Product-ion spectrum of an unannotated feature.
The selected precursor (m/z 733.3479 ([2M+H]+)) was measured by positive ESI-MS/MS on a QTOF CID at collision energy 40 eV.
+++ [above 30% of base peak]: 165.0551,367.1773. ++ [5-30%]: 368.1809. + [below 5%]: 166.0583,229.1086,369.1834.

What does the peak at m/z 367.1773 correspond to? C20H23N4O3+
Formula: C20H22N4O3
Record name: 1-(3,4-dimethoxybenzoyl)-4-{[1,2,4]triazolo[4,3-a]pyridin-3-yl}piperidine
Give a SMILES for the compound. COc1ccc(C(=O)N2CCC(c3nnc4ccccn34)CC2)cc1OC
